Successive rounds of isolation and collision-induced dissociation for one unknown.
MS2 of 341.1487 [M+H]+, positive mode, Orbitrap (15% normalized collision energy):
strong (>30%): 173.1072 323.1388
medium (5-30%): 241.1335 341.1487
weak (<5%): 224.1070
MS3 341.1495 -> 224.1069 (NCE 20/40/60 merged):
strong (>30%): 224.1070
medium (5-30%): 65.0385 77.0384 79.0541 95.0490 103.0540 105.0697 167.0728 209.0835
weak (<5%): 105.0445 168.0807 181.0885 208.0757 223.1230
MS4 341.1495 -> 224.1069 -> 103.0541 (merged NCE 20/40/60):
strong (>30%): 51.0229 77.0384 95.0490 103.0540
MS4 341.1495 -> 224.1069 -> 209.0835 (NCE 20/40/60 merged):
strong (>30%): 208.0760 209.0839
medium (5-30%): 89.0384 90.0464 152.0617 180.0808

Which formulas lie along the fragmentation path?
C19H21N2O4+ -(C4H7NO3)-> C15H14NO+ -(C7H7NO)-> C8H7+
C19H21N2O4+ -(C4H7NO3)-> C15H14NO+ -(CH3)-> C14H11NO+
FORMULA: C19H20N2O4
SMILES: CCc1ccc(C2CC(c3ccco3)=NN2C(=O)CCC(=O)O)cc1
